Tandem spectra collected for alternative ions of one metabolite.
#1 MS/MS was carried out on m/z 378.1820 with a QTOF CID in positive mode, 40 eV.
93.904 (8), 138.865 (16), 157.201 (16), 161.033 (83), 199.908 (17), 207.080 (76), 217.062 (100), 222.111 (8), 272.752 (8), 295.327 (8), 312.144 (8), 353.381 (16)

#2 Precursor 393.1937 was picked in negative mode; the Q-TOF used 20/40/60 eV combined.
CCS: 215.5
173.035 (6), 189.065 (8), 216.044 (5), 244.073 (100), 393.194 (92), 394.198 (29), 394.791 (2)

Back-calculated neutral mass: 394.2013 from 378.1820 as [M+H-NH3]+, 394.2010 from 393.1937 as [M-H]-.
Formula	C22H26N4O3
Fragments	from the [M+H-NH3]+ precursor, 217.062 C11H9N2O3+
Smiles	CCn1c(=O)[nH]c2cc(C(=O)NCC(N)c3ccc(C(C)C)cc3)ccc2c1=O
